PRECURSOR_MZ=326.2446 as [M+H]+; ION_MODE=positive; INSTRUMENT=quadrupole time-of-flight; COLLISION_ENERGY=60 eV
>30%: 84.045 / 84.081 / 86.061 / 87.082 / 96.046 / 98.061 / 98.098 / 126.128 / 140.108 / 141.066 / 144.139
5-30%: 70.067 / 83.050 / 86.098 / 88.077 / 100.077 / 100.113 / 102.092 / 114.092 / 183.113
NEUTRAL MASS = 325.2365
PRECURSOR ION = C17H32N3O3+
FRAGMENTS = 144.139 C8H18NO+; 141.066 C6H9N2O2+; 98.098 C6H12N+; 98.061 C5H8NO+; 96.046 C5H6NO+; 86.061 C4H8NO+; 84.081 C5H10N+; 84.045 C4H6NO+
FORMULA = C17H31N3O3
RDBE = 4
GROUPS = lactam; urea
SMILES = CCCN1CC(CNC(=O)N2CCCOC(C(C)C)C2)CC1=O
